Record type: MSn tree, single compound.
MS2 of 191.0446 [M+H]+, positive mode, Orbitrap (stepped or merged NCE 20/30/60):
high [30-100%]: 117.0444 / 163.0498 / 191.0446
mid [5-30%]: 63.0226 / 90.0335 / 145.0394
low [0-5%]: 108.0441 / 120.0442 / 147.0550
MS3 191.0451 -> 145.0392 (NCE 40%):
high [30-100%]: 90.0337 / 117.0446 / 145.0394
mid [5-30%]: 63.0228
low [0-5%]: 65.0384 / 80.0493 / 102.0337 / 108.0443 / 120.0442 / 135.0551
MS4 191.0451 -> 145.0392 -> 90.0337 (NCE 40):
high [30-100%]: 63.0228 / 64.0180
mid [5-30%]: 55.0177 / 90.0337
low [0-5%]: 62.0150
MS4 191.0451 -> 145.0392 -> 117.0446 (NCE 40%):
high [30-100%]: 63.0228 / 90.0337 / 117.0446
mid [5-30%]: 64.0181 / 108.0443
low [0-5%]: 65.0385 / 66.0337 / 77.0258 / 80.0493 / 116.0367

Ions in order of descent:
C9H7N2O3+ -(CH2O2)-> C8H5N2O+ -(C2HNO)-> C6H4N+
C9H7N2O3+ -(CH2O2)-> C8H5N2O+ -(CO)-> C7H5N2+
Which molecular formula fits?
C9H6N2O3
Give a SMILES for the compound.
O=C(O)c1ccc2c(=O)[nH]ccc2n1
